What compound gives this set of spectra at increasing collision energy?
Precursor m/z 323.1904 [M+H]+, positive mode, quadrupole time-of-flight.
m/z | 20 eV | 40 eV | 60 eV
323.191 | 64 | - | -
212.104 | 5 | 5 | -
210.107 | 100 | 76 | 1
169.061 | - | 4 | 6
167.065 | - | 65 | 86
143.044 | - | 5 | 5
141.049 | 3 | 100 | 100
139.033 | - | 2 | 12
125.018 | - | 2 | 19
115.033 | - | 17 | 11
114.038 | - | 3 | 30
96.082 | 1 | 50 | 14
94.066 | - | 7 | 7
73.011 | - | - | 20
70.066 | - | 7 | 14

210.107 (C10H16N3S+) is most intense at low collision energy but is overtaken by 141.049 (C6H9N2S+) at high collision energy.
Neutral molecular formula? C16H26N4OS. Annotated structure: Cc1csc(N2CCN(C(C)C(=O)N3CCCCC3)CC2)n1. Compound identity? 2-[4-(4-methyl-1,3-thiazol-2-yl)piperazin-1-yl]-1-(piperidin-1-yl)propan-1-one.
